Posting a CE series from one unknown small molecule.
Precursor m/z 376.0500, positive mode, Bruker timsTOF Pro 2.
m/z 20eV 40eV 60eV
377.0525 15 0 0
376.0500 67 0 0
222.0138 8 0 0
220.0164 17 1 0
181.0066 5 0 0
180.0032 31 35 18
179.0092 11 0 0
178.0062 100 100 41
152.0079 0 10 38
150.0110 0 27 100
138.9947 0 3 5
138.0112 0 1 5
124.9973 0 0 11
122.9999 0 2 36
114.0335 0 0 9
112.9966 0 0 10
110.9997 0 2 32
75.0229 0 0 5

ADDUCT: [M+H]+
FRAGMENTS: 220.0164 C11H7ClNO2+; 150.0110 C8H5ClN+; 110.9997 C6H4Cl+
FORMULA: C17H11ClFN3O4
NAME: 3-(2-chlorophenyl)-N-(2-fluoro-5-nitrophenyl)-5-methyl-1,2-oxazole-4-carboxamide
SMILES: Cc1onc(-c2ccccc2Cl)c1C(=O)Nc1cc([N+](=O)[O-])ccc1F
